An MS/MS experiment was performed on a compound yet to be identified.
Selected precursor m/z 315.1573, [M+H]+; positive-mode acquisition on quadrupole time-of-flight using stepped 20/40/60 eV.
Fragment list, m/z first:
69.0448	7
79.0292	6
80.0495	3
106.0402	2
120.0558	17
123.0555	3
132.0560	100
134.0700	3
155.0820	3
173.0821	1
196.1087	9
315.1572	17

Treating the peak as [M+H]+ leaves a neutral of 315.1573 - 1.0073 = 314.1500 Da.
Elemental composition C15H18N6O2 (+2.9 ppm, RDBE 10), picked from 42 formulas within 10 ppm.
Fragment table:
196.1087 C9H14N3O2+, loss of C6H5N3
155.0820 C7H11N2O2+, loss of C8H8N4
134.0700 C7H8N3+, loss of C8H11N3O2
132.0560 C7H6N3+, loss of C8H13N3O2
120.0558 C6H6N3+, loss of C9H13N3O2
80.0495 C5H6N+, loss of C10H13N5O2
79.0292 C4H3N2+, loss of C11H16N4O2
69.0448 C3H5N2+, loss of C12H14N4O2
The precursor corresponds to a C15H18N6O2 species with structure COC1CC(c2nc(C)no2)N(Cc2cnc3ncccn23)C1.
